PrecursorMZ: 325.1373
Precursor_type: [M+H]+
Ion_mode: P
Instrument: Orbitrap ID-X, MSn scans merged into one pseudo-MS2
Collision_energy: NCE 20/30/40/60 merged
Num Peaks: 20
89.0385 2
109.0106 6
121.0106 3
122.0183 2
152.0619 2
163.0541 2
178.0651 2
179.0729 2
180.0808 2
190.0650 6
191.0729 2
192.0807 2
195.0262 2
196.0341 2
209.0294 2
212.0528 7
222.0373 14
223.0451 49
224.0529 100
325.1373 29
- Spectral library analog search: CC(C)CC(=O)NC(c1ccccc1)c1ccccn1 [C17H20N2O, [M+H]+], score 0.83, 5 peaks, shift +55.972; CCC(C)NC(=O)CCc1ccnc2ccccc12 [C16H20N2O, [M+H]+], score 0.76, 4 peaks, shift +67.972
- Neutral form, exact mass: 324.1296
- Based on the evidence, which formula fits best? C19H20N2OS
- Identity: N-[4-(1,3-benzothiazol-2-yl)benzyl]pentanamide
- Canonical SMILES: N(Cc1ccc(-c2nc3ccccc3s2)cc1)C(=O)CCCC
